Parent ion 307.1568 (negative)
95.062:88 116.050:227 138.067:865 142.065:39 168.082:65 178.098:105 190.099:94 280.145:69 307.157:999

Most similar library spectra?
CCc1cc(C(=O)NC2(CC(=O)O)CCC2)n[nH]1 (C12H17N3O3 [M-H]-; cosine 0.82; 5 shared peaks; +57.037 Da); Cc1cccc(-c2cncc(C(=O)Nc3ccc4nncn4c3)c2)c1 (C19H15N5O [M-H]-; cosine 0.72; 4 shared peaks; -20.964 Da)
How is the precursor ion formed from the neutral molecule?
[M-H]-
What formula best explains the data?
C18H20N4O
rdbe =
11
Can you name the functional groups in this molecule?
amide; nitrile; benzene ring; pyrrolidine; pyrazole
Report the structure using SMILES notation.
Cc1[nH]nc(C(=O)N2CCCC2C(C#N)c2ccccc2)c1C
Instrument:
Bruker timsTOF Pro 2
Which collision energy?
20/40/60 eV combined
CCS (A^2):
175.3
